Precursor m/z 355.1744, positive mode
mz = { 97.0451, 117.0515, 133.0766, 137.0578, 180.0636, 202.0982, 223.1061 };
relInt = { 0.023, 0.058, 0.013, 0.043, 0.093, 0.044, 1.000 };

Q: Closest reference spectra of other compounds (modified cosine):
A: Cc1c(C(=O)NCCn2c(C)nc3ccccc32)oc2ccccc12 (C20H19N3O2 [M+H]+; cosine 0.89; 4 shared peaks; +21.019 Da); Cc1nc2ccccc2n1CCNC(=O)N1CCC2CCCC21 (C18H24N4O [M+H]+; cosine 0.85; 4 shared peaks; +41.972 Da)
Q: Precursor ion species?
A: [M+H]+
Q: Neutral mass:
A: 354.1667
Q: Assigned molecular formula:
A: C17H21F3N4O
Q: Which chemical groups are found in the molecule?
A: urea; benzene ring; piperidine; imidazole; trifluoromethyl
Q: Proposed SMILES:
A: Cc1nc2ccccc2n1CCNC(=O)N1CCCC(C(F)(F)F)C1
Q: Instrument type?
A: Bruker timsTOF Pro 2
Q: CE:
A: 40 eV
Q: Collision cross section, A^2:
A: 172.8
